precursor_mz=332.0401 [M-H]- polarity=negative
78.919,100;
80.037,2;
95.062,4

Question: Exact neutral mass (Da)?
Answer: 333.0477
Question: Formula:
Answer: C15H16BrN3O
Question: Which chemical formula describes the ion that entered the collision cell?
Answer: C15H15BrN3O-
Question: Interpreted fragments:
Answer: 95.062 C5H7N2-, 78.919 Br-
Question: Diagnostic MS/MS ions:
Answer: 78.919 = bromide
Question: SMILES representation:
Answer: CCc1cc(C(=O)NC2CC2c2cccc(Br)c2)[nH]n1
Question: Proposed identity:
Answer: N-[(1R,2S)-2-(3-bromophenyl)cyclopropyl]-3-ethyl-1H-pyrazole-5-carboxamide
Question: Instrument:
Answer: Bruker timsTOF Pro 2
Question: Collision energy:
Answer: 60 eV
Question: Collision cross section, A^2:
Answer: 178.8
